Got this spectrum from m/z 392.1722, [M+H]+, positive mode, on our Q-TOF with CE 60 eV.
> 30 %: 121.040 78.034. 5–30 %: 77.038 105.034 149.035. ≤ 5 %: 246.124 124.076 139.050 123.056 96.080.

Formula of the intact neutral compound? C21H21N5O3. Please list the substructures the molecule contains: amide; benzene ring; pyridine. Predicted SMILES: NC(=O)c1ccc(C(=O)N2CCCCCC2c2noc(-c3ccccc3)n2)nc1.
